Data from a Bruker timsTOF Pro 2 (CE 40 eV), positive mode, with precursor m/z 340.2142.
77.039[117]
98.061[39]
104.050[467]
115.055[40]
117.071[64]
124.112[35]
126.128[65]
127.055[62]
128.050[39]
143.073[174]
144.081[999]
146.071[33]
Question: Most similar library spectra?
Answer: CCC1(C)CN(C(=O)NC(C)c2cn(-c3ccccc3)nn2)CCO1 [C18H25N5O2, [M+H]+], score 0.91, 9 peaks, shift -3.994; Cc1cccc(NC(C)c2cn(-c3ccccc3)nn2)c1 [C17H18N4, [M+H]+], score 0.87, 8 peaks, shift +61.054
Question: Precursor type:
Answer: [M+H]+
Question: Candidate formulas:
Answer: C19H25N5O (+3.0 ppm), C13H27F2N5O3 (-3.8 ppm), C12H30N5O4P (+10.0 ppm); 21 CHNOPSFCl formulas within 10 ppm
Question: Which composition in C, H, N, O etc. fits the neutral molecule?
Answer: C19H25N5O
Question: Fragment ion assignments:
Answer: 126.128 C8H16N+, 104.050 C7H6N+, 77.039 C6H5+
Question: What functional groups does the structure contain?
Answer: urea; benzene ring
Question: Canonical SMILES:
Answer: CC(NC(=O)N(CC1CC1)CC1CC1)c1cn(-c2ccccc2)nn1
Question: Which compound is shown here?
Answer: 3,3-bis(cyclopropylmethyl)-1-[1-(1-phenyl-1H-1,2,3-triazol-4-yl)ethyl]urea
